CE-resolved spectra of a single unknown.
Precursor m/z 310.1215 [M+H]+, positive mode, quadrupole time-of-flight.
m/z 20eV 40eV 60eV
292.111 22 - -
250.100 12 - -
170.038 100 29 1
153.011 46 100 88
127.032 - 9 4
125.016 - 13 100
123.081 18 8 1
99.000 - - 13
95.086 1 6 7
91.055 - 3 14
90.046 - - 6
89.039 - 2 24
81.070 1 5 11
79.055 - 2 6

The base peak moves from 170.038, C8H9ClNO+, at the lowest energy to 125.016, C7H6Cl+, at the highest.
Q: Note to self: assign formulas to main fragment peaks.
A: 292.111 C16H19ClNO2+; 250.100 C14H17ClNO+; 170.038 C8H9ClNO+; 153.011 C8H6ClO+; 125.016 C7H6Cl+; 123.081 C8H11O+; 91.055 C7H7+; 89.039 C7H5+
Q: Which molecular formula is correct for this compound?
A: C16H20ClNO3
Q: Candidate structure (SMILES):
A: Cc1ccc(C(=O)NC2(CC(=O)O)CCCCC2)c(Cl)c1
Q: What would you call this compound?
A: 2-[1-(2-chloro-4-methylbenzamido)cyclohexyl]acetic acid
